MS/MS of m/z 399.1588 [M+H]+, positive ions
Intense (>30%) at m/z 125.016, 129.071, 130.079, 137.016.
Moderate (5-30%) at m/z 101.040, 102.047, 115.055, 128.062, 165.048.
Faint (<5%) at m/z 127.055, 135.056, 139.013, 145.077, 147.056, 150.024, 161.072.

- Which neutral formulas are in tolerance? C21H23ClN4O2 (+1.4 ppm), C11H24ClFN10OS (-3.2 ppm), C14H27F5N2OS2 (+7.6 ppm); 138 CHNOPSFCl formulas within 10 ppm
- Give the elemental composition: C21H23ClN4O2
- Determine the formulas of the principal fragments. 165.048 C10H10Cl+; 137.016 C8H6Cl+; 130.079 C10H10+; 129.071 C10H9+; 125.016 C7H6Cl+
- Best-matching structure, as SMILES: NC(=O)c1cccnc1N1CCN(C(=O)C2(c3ccc(Cl)cc3)CCC2)CC1
- MS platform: Bruker timsTOF Pro 2
- Which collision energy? 60 eV
- CCS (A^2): 192.2
